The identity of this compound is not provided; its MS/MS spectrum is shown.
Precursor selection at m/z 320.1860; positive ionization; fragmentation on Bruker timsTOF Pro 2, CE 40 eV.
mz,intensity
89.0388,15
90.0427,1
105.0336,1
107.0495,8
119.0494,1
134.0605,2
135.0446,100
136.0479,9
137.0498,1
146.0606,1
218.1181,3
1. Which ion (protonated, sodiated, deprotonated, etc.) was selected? [M+H]+
2. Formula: C18H25NO4
3. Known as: (3-{4-[(oxolan-2-yl)methoxy]piperidine-1-carbonyl}phenyl)methanol
4. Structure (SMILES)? O=C(c1cccc(CO)c1)N1CCC(OCC2CCCO2)CC1
